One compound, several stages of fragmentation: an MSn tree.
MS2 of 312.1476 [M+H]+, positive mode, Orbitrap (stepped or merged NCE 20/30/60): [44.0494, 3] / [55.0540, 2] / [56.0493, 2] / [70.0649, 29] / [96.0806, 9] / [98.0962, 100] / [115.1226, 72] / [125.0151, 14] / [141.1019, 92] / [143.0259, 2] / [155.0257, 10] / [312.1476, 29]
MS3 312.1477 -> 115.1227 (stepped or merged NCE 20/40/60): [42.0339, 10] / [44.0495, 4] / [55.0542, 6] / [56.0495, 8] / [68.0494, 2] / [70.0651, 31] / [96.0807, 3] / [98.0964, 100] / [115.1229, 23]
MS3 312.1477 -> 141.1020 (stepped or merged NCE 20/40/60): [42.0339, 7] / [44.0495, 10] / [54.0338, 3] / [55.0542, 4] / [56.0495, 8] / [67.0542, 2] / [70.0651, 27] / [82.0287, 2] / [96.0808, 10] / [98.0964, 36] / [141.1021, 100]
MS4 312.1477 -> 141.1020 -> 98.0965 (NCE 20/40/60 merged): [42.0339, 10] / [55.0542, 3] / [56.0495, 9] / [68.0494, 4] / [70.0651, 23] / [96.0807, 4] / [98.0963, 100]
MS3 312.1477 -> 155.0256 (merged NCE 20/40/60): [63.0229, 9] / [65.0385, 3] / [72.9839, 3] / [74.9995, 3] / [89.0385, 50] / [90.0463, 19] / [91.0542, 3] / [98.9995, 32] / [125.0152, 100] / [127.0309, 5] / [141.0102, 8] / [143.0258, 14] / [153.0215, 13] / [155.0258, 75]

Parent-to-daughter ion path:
C15H23ClN3O2+ -(C9H8ClNO2)-> C6H15N2+
C15H23ClN3O2+ -(C8H10ClNO)-> C7H13N2O+ -(CHNO)-> C6H12N+
C15H23ClN3O2+ -(C7H15N3O)-> C8H8ClO+
Formula	C15H22ClN3O2
Smiles	COc1cc(Cl)ccc1CNC(=O)NCC1CCCN1C
Name	1-[(4-chloro-2-methoxyphenyl)methyl]-3-[(1-methylpyrrolidin-2-yl)methyl]urea
